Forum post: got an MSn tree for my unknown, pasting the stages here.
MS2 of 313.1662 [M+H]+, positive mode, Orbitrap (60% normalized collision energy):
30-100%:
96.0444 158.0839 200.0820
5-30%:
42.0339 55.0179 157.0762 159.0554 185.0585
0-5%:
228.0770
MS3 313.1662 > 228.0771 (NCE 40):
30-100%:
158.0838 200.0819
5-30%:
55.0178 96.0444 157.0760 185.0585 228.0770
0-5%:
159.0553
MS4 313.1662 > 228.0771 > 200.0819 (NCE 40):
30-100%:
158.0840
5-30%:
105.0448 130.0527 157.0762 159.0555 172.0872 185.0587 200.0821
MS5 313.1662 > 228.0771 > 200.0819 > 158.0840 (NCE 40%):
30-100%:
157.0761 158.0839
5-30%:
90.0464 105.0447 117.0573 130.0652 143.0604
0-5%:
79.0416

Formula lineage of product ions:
C17H21N4O2+ -(C5H11N)-> C12H10N3O2+ -(CO)-> C11H10N3O+ -(CNO)-> C10H10N2+
{"formula": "C17H20N4O2", "smiles": "Cc1nc(-c2cccnc2)[nH]c(=O)c1CC(=O)NC(C)C1CC1"}
